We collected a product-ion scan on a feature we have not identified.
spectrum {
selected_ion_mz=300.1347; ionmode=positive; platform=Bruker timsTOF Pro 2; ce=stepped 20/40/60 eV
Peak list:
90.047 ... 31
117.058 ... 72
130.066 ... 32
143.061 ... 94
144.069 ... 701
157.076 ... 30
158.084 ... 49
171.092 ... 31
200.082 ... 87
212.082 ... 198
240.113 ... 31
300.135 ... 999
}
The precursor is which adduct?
[M+H]+
Molecular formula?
C16H17N3O3
Does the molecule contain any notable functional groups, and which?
ester, amide, methoxy, benzene ring, imidazole
Structure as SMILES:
COC(=O)CN(C(=O)c1ccc(-n2ccnc2)cc1)C1CC1
